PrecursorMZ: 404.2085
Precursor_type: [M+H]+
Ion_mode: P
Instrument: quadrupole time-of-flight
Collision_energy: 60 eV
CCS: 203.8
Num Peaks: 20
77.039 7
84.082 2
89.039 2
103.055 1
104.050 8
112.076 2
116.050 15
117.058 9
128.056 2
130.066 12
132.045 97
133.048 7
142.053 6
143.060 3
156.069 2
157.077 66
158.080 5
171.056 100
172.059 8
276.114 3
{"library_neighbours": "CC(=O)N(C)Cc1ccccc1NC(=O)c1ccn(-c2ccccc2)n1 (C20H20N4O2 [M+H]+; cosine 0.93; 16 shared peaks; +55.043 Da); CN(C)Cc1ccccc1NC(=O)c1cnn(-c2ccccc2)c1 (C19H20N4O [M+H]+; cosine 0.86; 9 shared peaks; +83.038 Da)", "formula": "C23H25N5O2", "fragments": "171.056 C10H7N2O+; 157.077 C10H9N2+; 132.045 C8H6NO+; 130.066 C9H8N+; 117.058 C8H7N+; 116.050 C8H6N+; 104.050 C7H6N+; 77.039 C6H5+", "smiles": "NC(=O)C1CCCN(Cc2ccccc2NC(=O)c2ccn(-c3ccccc3)n2)C1", "name": "1-{[2-(1-phenyl-1H-pyrazole-3-amido)phenyl]methyl}piperidine-3-carboxamide"}
